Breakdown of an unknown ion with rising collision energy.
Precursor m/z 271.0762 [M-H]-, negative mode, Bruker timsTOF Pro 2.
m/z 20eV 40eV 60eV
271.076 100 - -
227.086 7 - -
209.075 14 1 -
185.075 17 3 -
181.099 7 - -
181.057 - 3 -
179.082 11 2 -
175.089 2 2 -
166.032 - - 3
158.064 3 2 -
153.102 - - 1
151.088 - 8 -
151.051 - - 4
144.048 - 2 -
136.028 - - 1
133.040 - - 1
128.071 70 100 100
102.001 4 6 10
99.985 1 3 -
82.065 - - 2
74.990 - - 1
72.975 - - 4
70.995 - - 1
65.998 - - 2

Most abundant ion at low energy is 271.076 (C11H15N2O4S-); at high energy it is 128.071 (C6H10NO2-).
1. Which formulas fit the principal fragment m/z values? 209.075 C10H13N2OS-; 185.075 C8H13N2OS-; 179.082 C9H11N2O2-; 128.071 C6H10NO2-
2. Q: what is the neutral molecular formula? C11H16N2O4S
3. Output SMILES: CC1(C(=O)O)CCCN1C(=O)CN1CSCC1=O
